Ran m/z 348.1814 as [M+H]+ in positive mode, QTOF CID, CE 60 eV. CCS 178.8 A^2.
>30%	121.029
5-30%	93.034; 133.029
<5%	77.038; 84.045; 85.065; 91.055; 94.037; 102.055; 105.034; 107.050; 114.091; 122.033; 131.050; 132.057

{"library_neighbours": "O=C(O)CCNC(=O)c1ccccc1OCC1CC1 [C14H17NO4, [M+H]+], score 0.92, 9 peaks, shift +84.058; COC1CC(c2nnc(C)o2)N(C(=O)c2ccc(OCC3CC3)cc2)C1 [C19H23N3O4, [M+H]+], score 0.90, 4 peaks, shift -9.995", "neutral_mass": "347.1733", "formula": "C19H25NO5", "groups": "carboxylic acid, amide, benzene ring", "name": "3-{1-[2-(cyclopropylmethoxy)phenyl]-N-(oxan-4-yl)formamido}propanoic acid", "smiles": "O=C(O)CCN(C(=O)c1ccccc1OCC1CC1)C1CCOCC1"}
